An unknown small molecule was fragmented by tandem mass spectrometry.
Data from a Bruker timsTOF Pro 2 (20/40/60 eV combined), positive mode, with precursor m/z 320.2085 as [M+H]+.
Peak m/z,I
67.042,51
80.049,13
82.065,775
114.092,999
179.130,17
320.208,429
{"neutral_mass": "319.2008", "fragments": "114.092 C6H12NO+; 82.065 C5H8N+; 67.042 C4H5N+", "formula": "C16H25N5O2", "rdbe": "7", "groups": "amide, methoxy, tertiary amine, piperidine, pyrrolidine", "smiles": "COC1CC(C(=O)N2CCC(Nc3cccnn3)CC2)N(C)C1", "name": "N-{1-[(2S,4S)-4-methoxy-1-methylpyrrolidine-2-carbonyl]piperidin-4-yl}pyridazin-3-amine"}
